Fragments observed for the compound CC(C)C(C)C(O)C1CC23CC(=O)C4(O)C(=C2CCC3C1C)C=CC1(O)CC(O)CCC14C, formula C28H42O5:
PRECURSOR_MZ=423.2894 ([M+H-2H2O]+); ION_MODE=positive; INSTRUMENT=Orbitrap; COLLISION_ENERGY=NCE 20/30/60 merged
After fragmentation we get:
423.2894:999[C28H39O3+] 405.2792:947[C28H37O2+] 219.1746:301[C15H23O+] 191.1068:236[C12H15O2+] 71.0853:220[C5H11+] 107.0853:181[C8H11+] 135.0804:176[C9H11O+] 93.0696:162[C7H9+]
